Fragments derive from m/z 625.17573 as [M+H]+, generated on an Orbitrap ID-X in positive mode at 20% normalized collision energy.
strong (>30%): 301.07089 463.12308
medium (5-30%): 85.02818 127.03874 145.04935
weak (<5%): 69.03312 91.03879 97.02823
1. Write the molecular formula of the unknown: C28H32O16
2. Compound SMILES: COc1cc(O)c2c(=O)c(OC3OC(CO)C(O)C(O)C3O)c(-c3ccc(OC4OC(CO)C(O)C(O)C4O)cc3)oc2c1
3. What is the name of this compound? Complanatuside
4. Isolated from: Astragalus complanatus, Anthyllis onobrychoides
